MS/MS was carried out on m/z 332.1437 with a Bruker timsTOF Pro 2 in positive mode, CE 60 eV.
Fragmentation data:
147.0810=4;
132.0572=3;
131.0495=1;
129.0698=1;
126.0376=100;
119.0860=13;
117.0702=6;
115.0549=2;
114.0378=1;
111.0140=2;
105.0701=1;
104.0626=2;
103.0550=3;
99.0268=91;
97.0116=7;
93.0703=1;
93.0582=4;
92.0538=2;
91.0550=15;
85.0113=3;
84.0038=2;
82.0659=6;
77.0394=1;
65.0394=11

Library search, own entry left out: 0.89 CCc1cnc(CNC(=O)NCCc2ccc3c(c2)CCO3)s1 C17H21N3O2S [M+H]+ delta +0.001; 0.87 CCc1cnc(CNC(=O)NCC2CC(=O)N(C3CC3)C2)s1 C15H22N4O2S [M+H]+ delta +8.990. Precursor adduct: [M+H]+. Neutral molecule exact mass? 331.1354. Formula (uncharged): C17H21N3O2S. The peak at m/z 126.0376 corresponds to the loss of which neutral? C11H14N2O2. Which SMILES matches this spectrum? CCc1cnc(CNC(=O)NC2COc3c(C)cccc3C2)s1. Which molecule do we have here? 3-[(5-ethyl-1,3-thiazol-2-yl)methyl]-1-(8-methyl-3,4-dihydro-2H-1-benzopyran-3-yl)urea.
